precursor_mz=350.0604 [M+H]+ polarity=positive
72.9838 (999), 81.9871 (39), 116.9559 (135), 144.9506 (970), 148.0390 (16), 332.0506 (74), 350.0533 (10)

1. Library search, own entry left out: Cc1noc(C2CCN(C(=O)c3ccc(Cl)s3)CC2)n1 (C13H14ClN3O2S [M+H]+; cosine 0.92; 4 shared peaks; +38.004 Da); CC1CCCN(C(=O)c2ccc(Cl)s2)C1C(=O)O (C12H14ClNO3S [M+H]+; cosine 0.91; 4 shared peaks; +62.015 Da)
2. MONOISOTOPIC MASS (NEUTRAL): 349.0539
3. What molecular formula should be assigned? C17H16ClNO3S
4. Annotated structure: CC(C)N1C(=O)C(O)(CC(=O)c2ccc(Cl)s2)c2ccccc21
5. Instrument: Orbitrap ID-X, MSn scans merged into one pseudo-MS2
6. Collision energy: merged NCE 15/20/40/60
